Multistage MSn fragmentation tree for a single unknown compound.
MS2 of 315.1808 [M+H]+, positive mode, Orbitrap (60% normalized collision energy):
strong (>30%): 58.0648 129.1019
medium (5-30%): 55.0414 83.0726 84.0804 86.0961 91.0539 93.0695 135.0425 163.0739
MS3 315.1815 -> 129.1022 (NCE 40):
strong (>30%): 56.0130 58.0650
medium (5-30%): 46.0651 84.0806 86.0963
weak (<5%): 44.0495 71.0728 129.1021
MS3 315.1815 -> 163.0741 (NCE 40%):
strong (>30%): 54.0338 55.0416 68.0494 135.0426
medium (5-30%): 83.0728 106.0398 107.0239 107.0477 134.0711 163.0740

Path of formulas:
C17H23N4O2+ -(C9H14NO)-> C8H9N3O+
formula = C17H22N4O2
smiles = Cc1ccc(OCc2nc(C#N)c(NCCCN(C)C)o2)cc1
